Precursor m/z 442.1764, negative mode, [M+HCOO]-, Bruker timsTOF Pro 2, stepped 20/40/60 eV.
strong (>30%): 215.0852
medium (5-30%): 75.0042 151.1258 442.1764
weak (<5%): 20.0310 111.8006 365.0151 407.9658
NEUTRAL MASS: 397.1784
FORMULA: C17H27N5O4S
GROUPS: alcohol; sulfonamide; pyrrolidine; pyrazole
SMILES: CCc1noc(C2CC(O)CN2S(=O)(=O)c2c(C)nn(CC(C)C)c2C)n1
